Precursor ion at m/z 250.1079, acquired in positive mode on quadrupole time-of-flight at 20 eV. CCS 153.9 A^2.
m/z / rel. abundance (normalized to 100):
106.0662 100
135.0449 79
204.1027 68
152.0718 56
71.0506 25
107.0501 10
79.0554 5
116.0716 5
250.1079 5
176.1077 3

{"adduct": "[M+H]+", "formula": "C13H15NO4", "rdbe": "7", "smiles": "O=C(NC(C(=O)O)c1ccccc1)C1CCCO1"}
